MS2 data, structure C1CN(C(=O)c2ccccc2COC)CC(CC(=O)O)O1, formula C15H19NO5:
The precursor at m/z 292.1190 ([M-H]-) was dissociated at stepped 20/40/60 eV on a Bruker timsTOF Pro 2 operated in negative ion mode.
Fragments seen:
Strong, 30-100%: 165.0561. Medium, 5-30%: 105.0351; 292.1178; 133.0306. Weak, 0-5%: 121.0657.
CCS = 178.2
